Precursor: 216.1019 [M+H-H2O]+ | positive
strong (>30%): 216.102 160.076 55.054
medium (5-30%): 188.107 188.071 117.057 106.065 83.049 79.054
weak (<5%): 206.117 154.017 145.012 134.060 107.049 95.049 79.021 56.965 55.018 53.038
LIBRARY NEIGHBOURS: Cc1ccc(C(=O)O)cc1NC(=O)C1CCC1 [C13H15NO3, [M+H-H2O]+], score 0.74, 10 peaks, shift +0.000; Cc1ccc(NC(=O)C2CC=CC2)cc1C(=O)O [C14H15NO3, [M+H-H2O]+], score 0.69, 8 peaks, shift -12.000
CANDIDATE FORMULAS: C13H15NO3 (0.0 ppm), C6H15N7OS (-3.0 ppm), C7H16N5O2P (+4.4 ppm), C10H16FNO4 (-4.9 ppm); 6 CHNOPSFCl formulas within 5 ppm
FORMULA: C13H15NO3
PRECURSOR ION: C13H14NO2+
NAME: 5-(Cyclobutanecarboxamido)-2-methylbenzoic acid
SMILES: C1CCC1C(=O)Nc1ccc(C)c(C(=O)O)c1
INSTRUMENT: Orbitrap ID-X
COLLISION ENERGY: stepped or merged NCE 20/30/60
